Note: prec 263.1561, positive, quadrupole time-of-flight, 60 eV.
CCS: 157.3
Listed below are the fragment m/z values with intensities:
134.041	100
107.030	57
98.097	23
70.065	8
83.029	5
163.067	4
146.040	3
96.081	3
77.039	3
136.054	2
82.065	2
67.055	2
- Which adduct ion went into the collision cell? [M+H]+
- Candidate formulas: C15H19FN2O (+2.6 ppm), C15H22N2S (-5.9 ppm), C8H16F2N8 (+8.5 ppm); 10 CHNOPSFCl formulas within 10 ppm
- what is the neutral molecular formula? C15H19FN2O
- Precursor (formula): C15H20FN2O+
- Characteristic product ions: 77.039 = phenyl
- Predicted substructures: alcohol; tertiary amine; nitrile; benzene ring; piperidine; aryl fluoride
- In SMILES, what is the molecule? OCC1C(C)CCCN1Cc1cc(F)ccc1C#N
